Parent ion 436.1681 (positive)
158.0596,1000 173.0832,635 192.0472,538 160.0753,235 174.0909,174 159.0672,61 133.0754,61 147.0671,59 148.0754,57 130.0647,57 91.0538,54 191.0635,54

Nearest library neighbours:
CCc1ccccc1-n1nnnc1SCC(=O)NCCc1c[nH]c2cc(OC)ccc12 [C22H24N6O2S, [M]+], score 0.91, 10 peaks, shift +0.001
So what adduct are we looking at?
[M]+
Formulas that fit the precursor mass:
C12H33N6O5PS2 (-1.1 ppm), C22H24N6O2S (+1.2 ppm), C19H31ClFN2O4P (-1.7 ppm), C20H26FN4O4P (+2.5 ppm), C21H34ClFO2S2 (+3.1 ppm); 99 CHNOPSFCl formulas within 5 ppm
Formula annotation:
C22H24N6O2S
Assign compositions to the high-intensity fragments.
174.0909 C11H12NO+; 160.0753 C10H10NO+; 158.0596 C10H8NO+; 148.0754 C9H10NO+; 130.0647 C9H8N+; 91.0538 C7H7+
Assign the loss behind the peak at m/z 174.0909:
C11H12N5OS
Substructure-indicative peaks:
130.0647 = indolylmethyl (quinolinium)
Predicted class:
Organoheterocyclic compounds > Azoles > Tetrazoles
What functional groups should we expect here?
amide, methoxy, thioether, benzene ring, indole
In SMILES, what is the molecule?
c1cc(OC)cc2[nH]cc(CCNC(=O)C(C)Sc3nnnn3-c3cccc(C)c3)c12
MS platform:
Orbitrap ID-X
CE:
NCE 60%
